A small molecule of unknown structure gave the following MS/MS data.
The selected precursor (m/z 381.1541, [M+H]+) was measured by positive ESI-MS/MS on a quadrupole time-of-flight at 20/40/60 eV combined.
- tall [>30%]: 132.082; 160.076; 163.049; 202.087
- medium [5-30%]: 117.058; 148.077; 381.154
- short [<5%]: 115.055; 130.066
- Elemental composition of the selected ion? C18H20F3N4O2+
- What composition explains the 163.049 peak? C6H6F3N2+
- Provide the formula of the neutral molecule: C18H19F3N4O2
- Substructure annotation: amide, lactam, benzene ring, pyrazole, trifluoromethyl
- Which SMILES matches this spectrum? Cn1cc(CNC(=O)CCN2C(=O)CCc3ccccc32)c(C(F)(F)F)n1
- Compound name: N-{[1-methyl-3-(trifluoromethyl)-1H-pyrazol-4-yl]methyl}-3-(2-oxo-1,2,3,4-tetrahydroquinolin-1-yl)propanamide
